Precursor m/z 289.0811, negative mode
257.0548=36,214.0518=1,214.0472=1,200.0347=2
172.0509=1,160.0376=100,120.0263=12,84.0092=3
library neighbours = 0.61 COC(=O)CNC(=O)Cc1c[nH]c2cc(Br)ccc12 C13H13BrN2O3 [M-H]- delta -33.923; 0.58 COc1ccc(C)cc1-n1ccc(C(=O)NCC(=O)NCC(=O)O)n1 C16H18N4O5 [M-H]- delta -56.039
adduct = [M-H]-
formula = C12H13F3N2O3
name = methyl 2-(2-{[3-(trifluoromethyl)phenyl]amino}acetamido)acetate
smiles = COC(=O)CNC(=O)CNc1cccc(C(F)(F)F)c1
instrument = Bruker timsTOF Pro 2
collision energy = stepped 20/40/60 eV
ccs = 167.9
